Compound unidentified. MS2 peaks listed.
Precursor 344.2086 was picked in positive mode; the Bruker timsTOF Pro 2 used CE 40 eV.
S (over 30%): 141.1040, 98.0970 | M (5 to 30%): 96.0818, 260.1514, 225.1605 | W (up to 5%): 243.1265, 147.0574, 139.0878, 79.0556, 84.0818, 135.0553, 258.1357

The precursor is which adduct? [M+H]+. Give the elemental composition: C18H25N5O2. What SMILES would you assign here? CC(C)(C)C(=O)N1CCC(Cn2nnn(-c3ccccc3)c2=O)CC1.
